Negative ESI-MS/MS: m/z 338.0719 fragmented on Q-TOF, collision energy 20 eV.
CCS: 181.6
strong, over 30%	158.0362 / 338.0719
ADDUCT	[M-H]-
FORMULA	C16H13N5O2S
SMILES	c1(NC(=O)c2sc3ncn(C)c(=O)c3c2C)nc2ccccc2[nH]1
